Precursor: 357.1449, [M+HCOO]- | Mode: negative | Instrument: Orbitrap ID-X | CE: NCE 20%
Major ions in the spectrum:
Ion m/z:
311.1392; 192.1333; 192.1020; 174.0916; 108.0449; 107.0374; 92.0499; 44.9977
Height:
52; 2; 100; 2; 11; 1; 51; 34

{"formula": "C18H20N2O3", "fragments": "311.1392 C18H19N2O3-; 108.0449 C6H6NO-; 92.0499 C6H6N-", "groups": "urea, benzene ring", "smiles": "O=C(Nc1ccccc1)Nc1ccccc1OCC1CCCO1"}
